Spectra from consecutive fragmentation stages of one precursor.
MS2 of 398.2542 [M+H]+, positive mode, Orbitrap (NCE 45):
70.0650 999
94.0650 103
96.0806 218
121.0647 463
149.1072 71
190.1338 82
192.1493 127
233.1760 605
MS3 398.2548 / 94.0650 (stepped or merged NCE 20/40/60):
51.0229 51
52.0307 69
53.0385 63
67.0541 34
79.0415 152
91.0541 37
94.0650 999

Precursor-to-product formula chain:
C22H32N5O2+, minus C16H24N4O2 gives C6H8N+
{"formula": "C22H31N5O2", "smiles": "COc1ccccc1CNC(=O)CN1CCC(c2nc(C)n3c2CNCC3)CC1"}
